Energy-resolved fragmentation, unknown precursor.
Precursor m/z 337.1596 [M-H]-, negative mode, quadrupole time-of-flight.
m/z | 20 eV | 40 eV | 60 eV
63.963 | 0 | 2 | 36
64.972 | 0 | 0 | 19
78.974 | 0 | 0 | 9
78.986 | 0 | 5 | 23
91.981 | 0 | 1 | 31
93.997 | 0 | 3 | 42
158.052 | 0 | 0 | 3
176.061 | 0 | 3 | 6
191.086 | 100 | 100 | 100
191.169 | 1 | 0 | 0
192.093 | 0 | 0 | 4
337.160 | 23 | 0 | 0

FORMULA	C17H26N2O3S
SMILES	CCc1ccc(CC(=O)N2CCCC(CNS(C)(=O)=O)C2)cc1
NAME	N-({1-[2-(4-ethylphenyl)acetyl]piperidin-3-yl}methyl)methanesulfonamide
